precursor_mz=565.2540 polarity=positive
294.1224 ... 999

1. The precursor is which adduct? [2M+Na]+
2. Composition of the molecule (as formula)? C15H17N3O2
3. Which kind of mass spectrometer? Bruker timsTOF Pro 2
4. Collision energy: 20 eV
5. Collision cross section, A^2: 250.7
